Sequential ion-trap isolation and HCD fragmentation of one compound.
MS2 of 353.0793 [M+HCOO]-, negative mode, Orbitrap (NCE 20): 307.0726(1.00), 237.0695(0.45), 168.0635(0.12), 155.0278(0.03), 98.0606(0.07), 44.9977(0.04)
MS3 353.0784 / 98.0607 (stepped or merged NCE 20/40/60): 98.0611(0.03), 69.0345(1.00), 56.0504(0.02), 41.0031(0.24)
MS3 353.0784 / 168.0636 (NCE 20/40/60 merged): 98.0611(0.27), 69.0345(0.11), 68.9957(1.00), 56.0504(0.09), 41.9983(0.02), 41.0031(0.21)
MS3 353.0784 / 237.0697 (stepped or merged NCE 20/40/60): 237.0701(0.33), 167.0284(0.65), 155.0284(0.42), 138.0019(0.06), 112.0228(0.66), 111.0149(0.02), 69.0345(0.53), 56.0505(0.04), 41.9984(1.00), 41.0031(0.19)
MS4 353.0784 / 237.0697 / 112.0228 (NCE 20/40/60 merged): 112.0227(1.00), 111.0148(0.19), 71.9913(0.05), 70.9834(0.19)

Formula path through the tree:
C13H16F3N2O4S-, minus C8H8F3NO3S gives C5H8NO-
C13H16F3N2O4S-, minus C7H7NO3S gives C6H9F3NO-
Top-ranked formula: C12H15F3N2O2S
Assigned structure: Cc1cscc1NC(=O)N1CCC(O)(C(F)(F)F)CC1
